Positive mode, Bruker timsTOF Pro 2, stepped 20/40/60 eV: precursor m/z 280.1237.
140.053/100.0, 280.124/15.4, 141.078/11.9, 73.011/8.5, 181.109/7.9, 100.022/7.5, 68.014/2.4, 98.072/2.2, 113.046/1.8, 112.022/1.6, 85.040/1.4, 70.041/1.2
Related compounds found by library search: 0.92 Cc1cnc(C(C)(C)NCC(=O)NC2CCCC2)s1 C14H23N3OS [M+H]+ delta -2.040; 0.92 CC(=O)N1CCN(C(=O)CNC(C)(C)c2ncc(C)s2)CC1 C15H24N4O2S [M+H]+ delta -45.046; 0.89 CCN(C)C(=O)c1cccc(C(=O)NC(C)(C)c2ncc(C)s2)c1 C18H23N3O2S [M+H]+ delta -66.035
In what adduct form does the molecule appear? [M+H]+
Formula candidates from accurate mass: C6H16F3N5O4 (+3.5 ppm), C12H17N5OS (+3.7 ppm), C6H17ClF3N7 (-7.8 ppm), C11H21NO5S (+8.5 ppm); 22 CHNOPSFCl formulas within 10 ppm
Composition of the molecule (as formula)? C12H17N5OS
Top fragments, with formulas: 181.109 C8H13N4O+; 141.078 C5H9N4O+; 140.053 C7H10NS+; 100.022 C4H6NS+
rdbe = 7
Which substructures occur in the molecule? amide; thiazole
Please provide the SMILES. CCn1nncc1C(=O)NC(C)(C)c1ncc(C)s1
